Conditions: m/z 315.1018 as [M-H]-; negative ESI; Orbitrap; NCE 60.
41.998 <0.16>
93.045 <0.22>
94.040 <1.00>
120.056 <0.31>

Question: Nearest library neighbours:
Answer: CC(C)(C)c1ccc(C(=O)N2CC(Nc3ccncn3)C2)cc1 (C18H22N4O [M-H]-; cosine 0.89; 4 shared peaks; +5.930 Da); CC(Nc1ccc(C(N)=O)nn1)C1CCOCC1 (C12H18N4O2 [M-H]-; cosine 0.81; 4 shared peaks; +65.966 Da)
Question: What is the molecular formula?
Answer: C16H17ClN4O
Question: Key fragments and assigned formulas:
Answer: 93.045 C5H5N2-, 41.998 CNO-
Question: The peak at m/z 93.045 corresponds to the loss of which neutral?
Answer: C11H11ClN2O
Question: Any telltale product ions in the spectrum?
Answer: 41.998 = cyanate
Question: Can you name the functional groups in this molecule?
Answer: amide, benzene ring, piperidine, pyrimidine, aryl chloride
Question: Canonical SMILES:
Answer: C1(Nc2ccncn2)CCN(C(=O)c2ccccc2Cl)CC1
